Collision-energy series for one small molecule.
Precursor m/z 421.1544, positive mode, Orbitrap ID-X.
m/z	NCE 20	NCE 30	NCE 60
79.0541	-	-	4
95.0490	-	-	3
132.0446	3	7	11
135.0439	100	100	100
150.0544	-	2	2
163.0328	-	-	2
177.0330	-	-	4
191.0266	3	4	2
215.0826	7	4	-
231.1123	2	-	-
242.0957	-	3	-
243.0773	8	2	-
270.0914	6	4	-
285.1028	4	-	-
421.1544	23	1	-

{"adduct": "[M+H]+", "fragments": "135.0439 C8H7O2+, 132.0446 C8H6NO+", "formula": "C19H24N4O5S", "smiles": "CCn1cnc(S(=O)(=O)N2CCC(C(=O)NCc3ccc4c(c3)OCO4)CC2)c1", "name": "N-[(2H-1,3-BENZODIOXOL-5-YL)METHYL]-1-[(1-ETHYL-1H-IMIDAZOL-4-YL)SULFONYL]PIPERIDINE-4-CARBOXAMIDE"}
